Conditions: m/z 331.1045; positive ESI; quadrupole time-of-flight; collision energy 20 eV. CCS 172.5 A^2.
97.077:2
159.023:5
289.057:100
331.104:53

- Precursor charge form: [M+H]+
- Candidate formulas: C12H23FO5S2 (+0.4 ppm), C13H16F2N4O2S (+3.1 ppm), C16H21ClFO2P (+6.2 ppm), C12H24ClFN2OS2 (-9.2 ppm); 72 CHNOPSFCl formulas within 10 ppm
- So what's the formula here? C13H16F2N4O2S
- What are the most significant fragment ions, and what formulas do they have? 289.057 C10H11F2N4O2S+
- Which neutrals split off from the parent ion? C3H6 (propene) to 289.057
- Give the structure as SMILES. Cc1nn(C(C)C)c(C)c1S(=O)(=O)Nc1cc(F)nc(F)c1
